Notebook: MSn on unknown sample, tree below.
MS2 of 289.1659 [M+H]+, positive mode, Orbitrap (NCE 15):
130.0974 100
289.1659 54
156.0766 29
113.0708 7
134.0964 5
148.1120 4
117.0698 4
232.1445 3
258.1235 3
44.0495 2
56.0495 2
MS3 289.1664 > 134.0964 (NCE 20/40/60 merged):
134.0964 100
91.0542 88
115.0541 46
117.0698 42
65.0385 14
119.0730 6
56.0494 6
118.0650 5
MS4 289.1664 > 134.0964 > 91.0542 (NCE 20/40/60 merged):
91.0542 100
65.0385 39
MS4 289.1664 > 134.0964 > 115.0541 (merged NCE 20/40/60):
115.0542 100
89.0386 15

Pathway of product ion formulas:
C15H21N4O2+ -(C6H9N3O2)-> C9H12N+ -(C2H5N)-> C7H7+
C15H21N4O2+ -(C6H9N3O2)-> C9H12N+ -(H5N)-> C9H7+
FORMULA	C15H20N4O2
SMILES	CNC(=O)NC1CN(C(=O)NC2CC2c2ccccc2)C1
NAME	3-[(methylcarbamoyl)amino]-N-[(1R,2S)-2-phenylcyclopropyl]azetidine-1-carboxamide
